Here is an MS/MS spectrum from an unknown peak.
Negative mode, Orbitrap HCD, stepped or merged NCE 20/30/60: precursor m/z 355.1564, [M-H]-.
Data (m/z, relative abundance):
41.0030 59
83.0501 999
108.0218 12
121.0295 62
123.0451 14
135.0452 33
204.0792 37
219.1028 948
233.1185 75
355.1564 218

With [M-H]- as the ion type, we get M = 355.1564 + 1.0073 = 356.1637.
Candidate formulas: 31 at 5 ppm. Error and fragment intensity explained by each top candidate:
C18H25FO6 +0.4 ppm, 100%
C14H24N6O3S +1.7 ppm, 100%
C21H24O5 +3.7 ppm, 100%
C19H26F2O2S +4.3 ppm, 100%
C11H22F2N6O5 +4.8 ppm, 96%
Result: C21H24O5 (+3.7 ppm, RDBE 10). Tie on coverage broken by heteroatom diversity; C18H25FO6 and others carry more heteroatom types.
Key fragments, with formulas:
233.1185 C14H17O3-, loss of C7H6O2
219.1028 C13H15O3-, loss of C8H8O2
204.0792 C12H12O3-, loss of C9H11O2
135.0452 C8H7O2-, loss of C13H16O3
121.0295 C7H5O2-, loss of C14H18O3
83.0501 C5H7O-, loss of C16H16O4
41.0030 C2HO-, loss of C19H22O4
Verdict: Gingerenone A, formula C21H24O5, SMILES COc1cc(CCC=CC(=O)CCc2ccc(O)c(OC)c2)ccc1O.
